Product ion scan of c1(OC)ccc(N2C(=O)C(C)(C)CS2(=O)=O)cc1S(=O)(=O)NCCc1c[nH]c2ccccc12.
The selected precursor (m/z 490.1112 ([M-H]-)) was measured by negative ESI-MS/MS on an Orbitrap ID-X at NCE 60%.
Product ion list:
Product m/z & norm. int. \\
63.9618 & 0.20 \\
71.0496 & 0.04 \\
77.9649 & 0.10 \\
79.9805 & 0.03 \\
92.0498 & 0.04 \\
148.0270 & 0.38 \\
162.0221 & 0.03 \\
181.9909 & 0.05 \\
194.9863 & 0.07 \\
227.0124 & 1.00 \\
255.0800 & 0.03 \\
283.0753 & 0.06 \\
